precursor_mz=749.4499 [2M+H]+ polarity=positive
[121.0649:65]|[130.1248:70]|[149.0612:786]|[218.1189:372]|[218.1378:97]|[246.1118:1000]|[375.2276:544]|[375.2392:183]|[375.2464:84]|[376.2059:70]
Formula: C21H30N2O4
Rdbe: 8
Smiles: CCOc1ccccc1C(=O)N1CCCC1C(=O)N1CCCC(OC)CC1
Name: 1-[1-(2-ethoxybenzoyl)pyrrolidine-2-carbonyl]-4-methoxyazepane
Instrument: Bruker timsTOF Pro 2
Collision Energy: 20/40/60 eV combined
Ccs: 275.3
